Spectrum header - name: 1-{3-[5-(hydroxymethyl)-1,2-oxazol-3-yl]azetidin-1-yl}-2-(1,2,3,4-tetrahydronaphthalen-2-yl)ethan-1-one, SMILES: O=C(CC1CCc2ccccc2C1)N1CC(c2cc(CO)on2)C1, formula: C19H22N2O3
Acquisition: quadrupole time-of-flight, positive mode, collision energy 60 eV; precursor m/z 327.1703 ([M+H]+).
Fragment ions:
129.070 100 C10H9+
128.062 49 C10H8+
126.055 24 C6H8NO2+
127.055 21 C10H7+
91.055 7 C7H7+
80.049 6 C5H6N+
154.017 6
108.044 5 C6H6NO+
115.054 4 C9H7+
127.006 4
117.070 4 C9H9+
128.013 3
105.069 3 C8H9+
112.113 2 C7H14N+
